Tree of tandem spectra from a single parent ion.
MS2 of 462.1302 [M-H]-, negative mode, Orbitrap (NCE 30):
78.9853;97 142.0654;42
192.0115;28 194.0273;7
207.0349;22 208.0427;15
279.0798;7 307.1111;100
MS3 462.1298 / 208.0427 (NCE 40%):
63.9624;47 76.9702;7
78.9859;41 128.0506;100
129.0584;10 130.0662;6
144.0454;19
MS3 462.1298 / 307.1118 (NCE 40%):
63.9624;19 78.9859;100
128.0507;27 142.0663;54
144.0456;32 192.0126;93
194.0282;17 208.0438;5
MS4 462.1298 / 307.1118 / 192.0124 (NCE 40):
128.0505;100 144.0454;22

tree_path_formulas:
C22H22F2N3O4S-, minus C7H3F2NO gives C15H19N2O3S-, minus C6H13NO gives C9H6NO2S-
Formula: C22H23F2N3O4S
Smiles: CCN(CC)C(=O)Cn1cc(S(=O)(=O)CC(=O)Nc2ccc(F)cc2F)c2ccccc21
